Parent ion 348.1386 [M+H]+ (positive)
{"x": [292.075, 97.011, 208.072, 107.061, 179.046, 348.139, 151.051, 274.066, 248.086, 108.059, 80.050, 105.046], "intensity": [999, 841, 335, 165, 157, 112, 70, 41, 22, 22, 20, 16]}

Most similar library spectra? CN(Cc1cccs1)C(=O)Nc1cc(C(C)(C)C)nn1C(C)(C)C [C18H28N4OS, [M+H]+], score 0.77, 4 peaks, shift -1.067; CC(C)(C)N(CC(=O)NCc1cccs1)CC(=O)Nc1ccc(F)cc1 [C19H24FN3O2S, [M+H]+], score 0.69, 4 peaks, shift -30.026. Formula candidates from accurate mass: C14H28ClF2NS2 (-1.9 ppm), C17H21N3O3S (+2.8 ppm), C19H19F2NO3 (-5.7 ppm), C18H22NO4P (+7.7 ppm); 72 CHNOPSFCl formulas within 10 ppm. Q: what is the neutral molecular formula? C17H21N3O3S. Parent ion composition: C17H22N3O3S+. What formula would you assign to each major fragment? 292.075 C13H14N3O3S+, 274.066 C13H12N3O2S+, 208.072 C9H10N3O3+, 179.046 C8H7N2O3+, 151.051 C7H7N2O2+, 107.061 C6H7N2+, 97.011 C5H5S+. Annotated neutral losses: C4H8 (butene) to 292.075. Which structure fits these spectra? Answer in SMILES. CC(C)(C)n1cc(C2C(C(=O)O)CC(=O)N2Cc2ccsc2)cn1. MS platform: Bruker timsTOF Pro 2. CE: 20/40/60 eV combined.
